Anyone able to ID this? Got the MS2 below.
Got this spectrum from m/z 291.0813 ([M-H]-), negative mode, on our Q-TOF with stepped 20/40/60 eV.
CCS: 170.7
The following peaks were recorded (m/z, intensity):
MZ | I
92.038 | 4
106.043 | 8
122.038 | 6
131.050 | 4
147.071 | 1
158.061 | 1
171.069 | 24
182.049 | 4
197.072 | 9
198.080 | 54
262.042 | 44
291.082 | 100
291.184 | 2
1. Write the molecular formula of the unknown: C14H16N2O3S
2. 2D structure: CCOc1ccc(S(=O)(=O)Nc2ccncc2)cc1C
